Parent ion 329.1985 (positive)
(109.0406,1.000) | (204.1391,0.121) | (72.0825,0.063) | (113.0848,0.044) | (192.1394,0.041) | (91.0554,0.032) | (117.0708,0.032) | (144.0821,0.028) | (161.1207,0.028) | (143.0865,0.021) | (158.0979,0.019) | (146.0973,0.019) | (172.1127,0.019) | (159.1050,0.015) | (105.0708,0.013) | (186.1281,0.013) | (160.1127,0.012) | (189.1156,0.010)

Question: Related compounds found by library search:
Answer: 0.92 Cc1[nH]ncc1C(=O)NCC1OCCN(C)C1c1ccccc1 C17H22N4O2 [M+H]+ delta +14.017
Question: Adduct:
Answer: [M+H]+
Question: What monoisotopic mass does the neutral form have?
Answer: 328.1899
Question: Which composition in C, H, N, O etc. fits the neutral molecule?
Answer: C18H24N4O2
Question: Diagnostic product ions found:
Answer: 91.0554 = benzyl/tropylium
Question: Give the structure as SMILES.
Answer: CCN1CCOC(CNC(=O)c2cn[nH]c2C)C1c1ccccc1
Question: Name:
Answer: N-{[(2S,3S)-4-ethyl-3-phenylmorpholin-2-yl]methyl}-5-methyl-1H-pyrazole-4-carboxamide
Question: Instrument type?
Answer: Bruker timsTOF Pro 2
Question: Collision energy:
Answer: 40 eV
Question: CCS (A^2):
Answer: 182.2
